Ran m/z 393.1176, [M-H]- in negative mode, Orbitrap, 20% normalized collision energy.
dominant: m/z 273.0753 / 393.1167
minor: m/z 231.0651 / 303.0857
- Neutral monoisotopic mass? 394.1264
- Possible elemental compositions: C15H18N6O7 (+3.0 ppm), C13H26ClF2N2O5P (+3.3 ppm), C19H22O9 (-3.8 ppm); 83 CHNOPSFCl formulas within 5 ppm
- What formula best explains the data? C19H22O9
- Assign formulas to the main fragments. 303.0857 C16H15O6-, 273.0753 C15H13O5-
- Tentative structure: c12c(C)cc(O)c(C3OC(CO)C(O)C(O)C3O)c1oc(CC(C)=O)cc2=O
- What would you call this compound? Aloeresin B
- Genus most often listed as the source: Aloe
